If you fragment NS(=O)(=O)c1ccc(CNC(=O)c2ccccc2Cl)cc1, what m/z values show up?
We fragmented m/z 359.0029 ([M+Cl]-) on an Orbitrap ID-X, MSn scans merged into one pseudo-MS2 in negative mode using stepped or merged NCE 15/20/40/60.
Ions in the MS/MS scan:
data = {41.9983: (34, "CNO-"), 61.9706: (3, "NOS-"), 63.9625: (3, "O2S-"), 79.9812: (8, "H2NO2S-"), 92.0507: (5, "C6H6N-"), 156.0121: (27, "C6H6NO2S-"), 211.0179: (31, "C8H7N2O3S-"), 323.0257: (100, "C14H12ClN2O3S-")}
